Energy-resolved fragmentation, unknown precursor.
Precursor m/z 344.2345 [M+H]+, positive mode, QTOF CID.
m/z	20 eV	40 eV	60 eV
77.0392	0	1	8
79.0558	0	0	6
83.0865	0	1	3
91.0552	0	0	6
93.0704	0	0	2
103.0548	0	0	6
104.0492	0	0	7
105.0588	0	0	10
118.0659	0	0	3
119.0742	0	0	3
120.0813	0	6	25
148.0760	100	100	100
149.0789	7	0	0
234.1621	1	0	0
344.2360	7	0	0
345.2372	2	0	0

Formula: C20H29N3O2
Smiles: CN(C)c1ccc(C(=O)NC2CCN(C(=O)C3CCCCC3)C2)cc1
